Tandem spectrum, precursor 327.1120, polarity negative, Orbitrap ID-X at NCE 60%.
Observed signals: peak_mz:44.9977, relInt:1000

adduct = [M+HCOO]-
neutral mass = 282.1135
formula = C14H19ClN2O2
smiles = CCC1(O)CCN(C(=O)NCc2cccc(Cl)c2)C1
